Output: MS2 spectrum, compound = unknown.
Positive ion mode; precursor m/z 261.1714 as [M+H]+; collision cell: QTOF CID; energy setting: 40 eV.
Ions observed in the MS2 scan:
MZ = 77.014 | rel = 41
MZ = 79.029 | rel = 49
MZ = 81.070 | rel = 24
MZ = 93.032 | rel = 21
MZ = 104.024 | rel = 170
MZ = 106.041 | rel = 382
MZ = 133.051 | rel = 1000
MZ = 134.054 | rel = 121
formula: C14H20N4O
smiles: CC(C)(C)C1OCCC1CNc1cnc(C#N)cn1
name: 5-({[(2S,3R)-2-tert-butyloxolan-3-yl]methyl}amino)pyrazine-2-carbonitrile
